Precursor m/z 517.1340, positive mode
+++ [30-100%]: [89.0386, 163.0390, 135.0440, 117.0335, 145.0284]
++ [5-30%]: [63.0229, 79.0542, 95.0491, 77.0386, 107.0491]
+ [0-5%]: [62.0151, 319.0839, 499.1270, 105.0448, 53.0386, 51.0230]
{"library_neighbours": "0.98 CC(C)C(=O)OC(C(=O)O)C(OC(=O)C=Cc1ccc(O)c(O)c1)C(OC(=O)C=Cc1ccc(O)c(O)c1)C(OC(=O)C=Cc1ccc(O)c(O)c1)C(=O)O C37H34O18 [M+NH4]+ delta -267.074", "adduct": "[M+H]+", "candidate_formulas": "C25H24O12 (-0.1 ppm), C14H29FN2O15S (-1.1 ppm), C14H26ClF4N6O6P (-1.7 ppm), C14H23ClF6N8O2S (+1.9 ppm), C15H25Cl2F2N10O2P (+4.4 ppm); 289 CHNOPSFCl formulas within 5 ppm", "formula": "C25H24O12", "class": "Alcohols and polyols", "np_class": "Shikimates and Phenylpropanoids; Phenylpropanoids (C6-C3); Cinnamic acids and derivatives", "smiles": "O=C(C=Cc1ccc(O)c(O)c1)OC1CC(OC(=O)C=Cc2ccc(O)c(O)c2)(C(=O)O)CC(O)C1O", "name": "Cynarin", "reported_from": "Echinacea angustifolia, Cynara cardunculus, Echinacea purpurea, Xanthium strumarium, among others", "instrument": "Orbitrap ID-X, MSn scans merged into one pseudo-MS2", "collision_energy": "NCE 15/20/40/60 merged"}
